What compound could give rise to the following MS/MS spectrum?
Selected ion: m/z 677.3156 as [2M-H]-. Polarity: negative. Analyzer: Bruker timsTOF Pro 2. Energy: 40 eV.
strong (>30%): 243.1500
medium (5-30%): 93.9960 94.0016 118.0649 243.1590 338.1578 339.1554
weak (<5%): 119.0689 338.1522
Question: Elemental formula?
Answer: C16H25N3O3S
Question: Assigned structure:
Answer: CNS(=O)(=O)Cc1ccc(CNC(=O)NC2CCCCC2)cc1
Question: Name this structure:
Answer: 1-cyclohexyl-3-({4-[(methylsulfamoyl)methyl]phenyl}methyl)urea
